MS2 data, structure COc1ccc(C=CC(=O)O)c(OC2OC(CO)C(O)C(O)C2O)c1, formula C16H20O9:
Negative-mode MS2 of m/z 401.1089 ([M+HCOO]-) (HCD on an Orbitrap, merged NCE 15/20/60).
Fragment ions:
134.037 53
149.060 47
193.050 100
355.101 25
